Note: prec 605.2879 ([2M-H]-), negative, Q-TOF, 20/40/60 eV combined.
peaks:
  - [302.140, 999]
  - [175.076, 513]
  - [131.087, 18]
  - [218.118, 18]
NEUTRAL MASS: 303.1471
FORMULA: C17H21NO4
SMILES: Cc1ccccc1C1CC1C(=O)N1CCOC(CC(=O)O)C1
